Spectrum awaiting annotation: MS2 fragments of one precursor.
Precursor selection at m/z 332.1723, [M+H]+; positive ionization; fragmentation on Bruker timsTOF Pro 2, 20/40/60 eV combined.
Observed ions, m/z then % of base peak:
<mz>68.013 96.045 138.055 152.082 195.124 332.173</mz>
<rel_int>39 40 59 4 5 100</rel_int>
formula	C16H21N5O3
smiles	CCc1noc(C)c1C(=O)N1CCN(c2nccc(OC)n2)CC1
